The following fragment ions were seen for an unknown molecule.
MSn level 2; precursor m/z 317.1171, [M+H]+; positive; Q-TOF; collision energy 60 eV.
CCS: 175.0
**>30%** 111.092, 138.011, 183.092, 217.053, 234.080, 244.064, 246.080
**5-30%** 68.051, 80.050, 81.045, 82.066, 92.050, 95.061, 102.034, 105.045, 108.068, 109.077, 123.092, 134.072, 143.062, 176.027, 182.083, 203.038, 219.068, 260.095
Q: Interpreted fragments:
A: 246.080 C13H13ClN3+, 217.053 C12H10ClN2+, 183.092 C12H11N2+
Q: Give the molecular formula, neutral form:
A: C16H17ClN4O
Q: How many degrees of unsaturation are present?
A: 10
Q: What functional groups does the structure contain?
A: lactam; aniline nitrogen; benzene ring; piperazine; pyrimidine; aryl chloride
Q: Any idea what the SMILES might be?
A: Cc1nc(-c2ccccc2Cl)nc(N2CCNC(=O)C2)c1C
